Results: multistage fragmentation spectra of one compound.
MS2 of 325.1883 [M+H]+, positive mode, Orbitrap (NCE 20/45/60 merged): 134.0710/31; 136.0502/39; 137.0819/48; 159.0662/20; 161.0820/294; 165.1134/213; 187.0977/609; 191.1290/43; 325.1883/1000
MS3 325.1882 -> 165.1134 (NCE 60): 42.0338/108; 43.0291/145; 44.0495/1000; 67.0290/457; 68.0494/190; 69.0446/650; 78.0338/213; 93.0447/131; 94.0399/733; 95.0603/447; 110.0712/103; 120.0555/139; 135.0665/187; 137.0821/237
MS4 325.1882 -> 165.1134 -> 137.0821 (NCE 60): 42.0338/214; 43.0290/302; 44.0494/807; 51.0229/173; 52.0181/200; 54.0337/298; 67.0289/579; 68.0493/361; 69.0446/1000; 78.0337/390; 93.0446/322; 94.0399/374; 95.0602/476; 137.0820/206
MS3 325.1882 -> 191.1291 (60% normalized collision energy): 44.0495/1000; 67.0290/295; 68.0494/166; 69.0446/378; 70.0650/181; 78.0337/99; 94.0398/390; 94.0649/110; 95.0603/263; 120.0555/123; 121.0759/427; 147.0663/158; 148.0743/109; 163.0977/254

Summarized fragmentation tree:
C16H21N8+ -(C8H8N4)-> C8H13N4+ -(C2H4)-> C6H9N4+
C16H21N8+ -(C6H6N4)-> C10H15N4+
Formula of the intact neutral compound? C16H20N8
SMILES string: CCNc1nccc(N2CCN(c3nccn4nccc34)CC2)n1
